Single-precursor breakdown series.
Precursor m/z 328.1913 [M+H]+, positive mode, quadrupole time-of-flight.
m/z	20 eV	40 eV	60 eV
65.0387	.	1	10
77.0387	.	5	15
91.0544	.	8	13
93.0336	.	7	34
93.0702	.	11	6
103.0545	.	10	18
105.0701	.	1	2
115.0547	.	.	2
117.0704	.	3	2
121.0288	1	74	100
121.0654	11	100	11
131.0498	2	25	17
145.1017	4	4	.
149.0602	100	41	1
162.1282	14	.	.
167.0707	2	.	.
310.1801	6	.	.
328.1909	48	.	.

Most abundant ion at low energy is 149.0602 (C9H9O2+); at high energy it is 121.0288 (C7H5O2+).
Fragments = 162.1282 C11H16N+; 149.0602 C9H9O2+; 131.0498 C9H7O+; 121.0654 C8H9O+; 121.0288 C7H5O2+; 103.0545 C8H7+; 93.0702 C7H9+; 93.0336 C6H5O+
Formula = C20H25NO3
Smiles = CCOc1ccccc1C(=O)NCC(C)(CO)Cc1ccccc1
